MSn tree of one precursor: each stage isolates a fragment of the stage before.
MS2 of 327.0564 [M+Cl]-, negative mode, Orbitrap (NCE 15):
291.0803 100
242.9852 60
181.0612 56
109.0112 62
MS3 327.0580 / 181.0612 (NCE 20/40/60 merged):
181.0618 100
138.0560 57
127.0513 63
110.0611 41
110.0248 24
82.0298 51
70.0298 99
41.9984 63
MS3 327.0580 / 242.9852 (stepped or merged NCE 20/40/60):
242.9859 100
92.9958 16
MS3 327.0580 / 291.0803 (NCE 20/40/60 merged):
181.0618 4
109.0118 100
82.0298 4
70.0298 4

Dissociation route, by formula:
C14H16ClN2O3S-, minus C6H7ClS gives C8H9N2O3-
C14H16ClN2O3S-, minus ClH gives C14H15N2O3S-
{"formula": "C14H16N2O3S", "smiles": "O=C1CCC(NC(=O)CCSc2ccccc2)C(=O)N1"}
